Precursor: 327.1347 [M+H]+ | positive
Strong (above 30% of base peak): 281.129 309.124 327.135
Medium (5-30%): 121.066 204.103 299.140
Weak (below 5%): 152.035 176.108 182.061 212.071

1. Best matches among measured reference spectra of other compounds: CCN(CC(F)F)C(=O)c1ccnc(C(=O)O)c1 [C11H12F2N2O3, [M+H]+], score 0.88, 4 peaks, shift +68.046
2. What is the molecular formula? C18H18N2O4
3. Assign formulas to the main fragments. 309.124 C18H17N2O3+; 299.140 C17H19N2O3+; 281.129 C17H17N2O2+; 204.103 C12H14NO2+; 121.066 C8H9O+
4. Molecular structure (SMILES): c1nc(C(=O)O)ccc1C(=O)N1CC(C)OC(c2ccccc2)C1
5. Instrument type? Bruker timsTOF Pro 2
6. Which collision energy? 20 eV
7. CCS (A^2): 179.9
